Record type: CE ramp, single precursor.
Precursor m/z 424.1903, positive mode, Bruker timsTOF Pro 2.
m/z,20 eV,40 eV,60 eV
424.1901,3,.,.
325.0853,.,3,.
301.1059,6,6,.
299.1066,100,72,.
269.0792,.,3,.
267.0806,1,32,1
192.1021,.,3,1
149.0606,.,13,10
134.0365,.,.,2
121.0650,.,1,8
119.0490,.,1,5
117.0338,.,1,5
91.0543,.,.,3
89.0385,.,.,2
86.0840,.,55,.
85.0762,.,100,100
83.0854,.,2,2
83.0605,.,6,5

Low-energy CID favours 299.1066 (C13H19N2O4S+), whereas high-energy CID favours 85.0762 (C4H9N2+).
- In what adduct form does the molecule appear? [M+H]+
- Main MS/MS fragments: 299.1066 C13H19N2O4S+; 149.0606 C9H9O2+; 86.0840 C4H10N2+; 85.0762 C4H9N2+
- Proposed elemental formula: C20H29N3O5S
- Candidate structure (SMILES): COC(=O)c1ccc(C)c(S(=O)(=O)N2CCN(C(=O)NC3CCCCC3)CC2)c1
